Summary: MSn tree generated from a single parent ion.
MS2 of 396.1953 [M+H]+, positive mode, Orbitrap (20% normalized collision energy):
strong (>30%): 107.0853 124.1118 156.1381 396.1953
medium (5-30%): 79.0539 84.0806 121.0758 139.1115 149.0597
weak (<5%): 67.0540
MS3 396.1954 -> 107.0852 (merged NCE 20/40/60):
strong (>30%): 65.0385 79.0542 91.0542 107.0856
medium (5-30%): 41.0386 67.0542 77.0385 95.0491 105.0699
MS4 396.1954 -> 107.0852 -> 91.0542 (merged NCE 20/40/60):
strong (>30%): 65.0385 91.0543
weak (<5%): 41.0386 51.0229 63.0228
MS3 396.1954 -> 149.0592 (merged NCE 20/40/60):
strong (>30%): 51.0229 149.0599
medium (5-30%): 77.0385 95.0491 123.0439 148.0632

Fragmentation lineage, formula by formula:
C19H30N3O4S+ -(C11H19N3O4S)-> C8H11+ -(CH4)-> C7H7+
C19H30N3O4S+ -(C10H21N3O2S)-> C9H9O2+
1. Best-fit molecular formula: C19H29N3O4S
2. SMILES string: CCS(=O)(=O)Nc1ccc(NC(=O)NC2C(C)C(OC)C23CCC3)cc1C
